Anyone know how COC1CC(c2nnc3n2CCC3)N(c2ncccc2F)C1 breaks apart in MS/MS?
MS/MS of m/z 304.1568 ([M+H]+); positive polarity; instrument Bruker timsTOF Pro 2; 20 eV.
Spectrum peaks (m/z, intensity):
110.072/162 C5H8N3+
163.067/93 C9H8FN2+
195.093/999 C10H12FN2O+
304.157/344 C15H19FN5O+
Collision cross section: 166.4
